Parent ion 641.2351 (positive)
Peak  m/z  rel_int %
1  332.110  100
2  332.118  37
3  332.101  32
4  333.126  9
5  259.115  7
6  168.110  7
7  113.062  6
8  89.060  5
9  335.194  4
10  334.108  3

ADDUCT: [2M+Na]+
FORMULA: C16H15N5O2
PRECURSOR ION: C32H30N10NaO4+
RDBE: 12
SMILES: c12nc[nH]c(=O)c1cnn2-c1ccc(NC(=O)C2CC2C)cc1
INSTRUMENT: Bruker timsTOF Pro 2
COLLISION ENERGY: 20/40 eV combined
